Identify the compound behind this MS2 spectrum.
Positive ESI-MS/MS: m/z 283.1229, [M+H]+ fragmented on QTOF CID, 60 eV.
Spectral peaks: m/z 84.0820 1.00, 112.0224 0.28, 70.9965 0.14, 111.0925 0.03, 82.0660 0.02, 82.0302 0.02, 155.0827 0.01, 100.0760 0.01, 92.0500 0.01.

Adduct [M+H]+ -> M = 283.1229 - 1.0073 = 282.1156 Da
At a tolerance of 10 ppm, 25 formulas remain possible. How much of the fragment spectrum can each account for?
C9H19FN4O3S -2.0 ppm, 99%
C12H18N4O2S +2.0 ppm, 100%
C7H13F3N8O -2.9 ppm, 99%
C10H23N2O3PS -3.8 ppm, 99%
With C12H18N4O2S, the peak at m/z 155.0827 becomes C7H11N2O2+; with C7H13F3N8O it stays unassigned.
Formula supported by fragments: C12H18N4O2S, +2.0 ppm, RDBE 6.
Explaining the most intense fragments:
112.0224 C5H6NS+, loss of C7H13N3O2
84.0820 C5H10N+, loss of C7H9N3O2S
Each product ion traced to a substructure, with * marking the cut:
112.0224 *Cc1csc(C)n1
Taken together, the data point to Cc1nc(CNC(=O)NC2CCCCNC2=O)cs1 (C12H18N4O2S).
